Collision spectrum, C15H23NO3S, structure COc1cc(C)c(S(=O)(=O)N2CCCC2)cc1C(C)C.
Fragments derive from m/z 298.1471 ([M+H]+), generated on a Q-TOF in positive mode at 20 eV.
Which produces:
strong (>30%): 227.0743 [C11H15O3S+] 163.1126 [C11H15O+]
medium (5-30%): 298.1473 [C15H24NO3S+] 229.0715 179.1075 133.1022 [C10H13+] 70.0655 [C4H8N+]
weak (<5%): 148.0888 [C10H12O+] 131.0863 [C10H11+]
